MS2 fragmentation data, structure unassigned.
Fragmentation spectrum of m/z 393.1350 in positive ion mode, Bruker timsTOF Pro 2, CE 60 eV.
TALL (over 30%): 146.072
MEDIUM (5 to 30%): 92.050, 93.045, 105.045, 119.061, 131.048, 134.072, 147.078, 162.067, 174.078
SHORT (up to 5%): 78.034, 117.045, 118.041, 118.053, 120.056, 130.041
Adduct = [M+H]+
Neutral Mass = 392.1267
Formula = C16H20N6O4S
Rdbe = 10
Smiles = COC1CC(c2nc(C)no2)N(S(=O)(=O)c2cnc3c(c2)c(C)nn3C)C1
